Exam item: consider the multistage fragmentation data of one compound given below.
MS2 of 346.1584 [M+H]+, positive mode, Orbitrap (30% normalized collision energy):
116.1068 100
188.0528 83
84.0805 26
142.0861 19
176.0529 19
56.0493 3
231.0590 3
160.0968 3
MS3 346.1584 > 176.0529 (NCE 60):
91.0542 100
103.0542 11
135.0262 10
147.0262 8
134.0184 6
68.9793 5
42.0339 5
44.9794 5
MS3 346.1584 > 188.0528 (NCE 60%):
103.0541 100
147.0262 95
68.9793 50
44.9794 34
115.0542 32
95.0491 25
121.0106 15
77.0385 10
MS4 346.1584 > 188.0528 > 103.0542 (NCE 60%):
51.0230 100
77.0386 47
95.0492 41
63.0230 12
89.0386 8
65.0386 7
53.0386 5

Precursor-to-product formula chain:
C18H24N3O2S+ -(C8H14N2O2)-> C10H10NS+
C18H24N3O2S+ -(C7H14N2O2)-> C11H10NS+
{"formula": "C18H23N3O2S", "smiles": "COCC1CCN(C(=O)NCc2ccc(-c3csc(C)n3)cc2)C1"}
